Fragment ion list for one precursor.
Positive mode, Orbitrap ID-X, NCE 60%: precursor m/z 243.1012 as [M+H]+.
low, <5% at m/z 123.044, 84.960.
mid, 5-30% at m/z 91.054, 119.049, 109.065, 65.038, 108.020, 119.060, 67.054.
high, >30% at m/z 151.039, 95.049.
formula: C15H14O3
name: Mexenone
smiles: COc1ccc(C(=O)c2ccc(C)cc2)c(O)c1
